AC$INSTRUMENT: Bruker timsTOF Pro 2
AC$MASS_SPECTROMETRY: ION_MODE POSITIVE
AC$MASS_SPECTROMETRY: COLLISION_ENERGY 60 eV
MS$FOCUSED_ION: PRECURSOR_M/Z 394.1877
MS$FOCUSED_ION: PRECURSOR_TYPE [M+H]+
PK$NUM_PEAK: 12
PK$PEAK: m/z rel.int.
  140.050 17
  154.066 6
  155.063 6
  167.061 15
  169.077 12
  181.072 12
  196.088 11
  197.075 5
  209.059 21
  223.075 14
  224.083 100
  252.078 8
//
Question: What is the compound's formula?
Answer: C21H23N5O3
Question: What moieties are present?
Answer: amide; benzene ring; pyridine; piperidine; imidazole
Question: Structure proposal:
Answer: Cn1c(=O)[nH]c2ncc(-c3cccc(C(=O)N4CCCC(CC(N)=O)C4)c3)cc21
Question: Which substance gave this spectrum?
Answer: 2-[1-(3-{1-methyl-2-oxo-1H,2H,3H-imidazo[4,5-b]pyridin-6-yl}benzoyl)piperidin-3-yl]acetamide
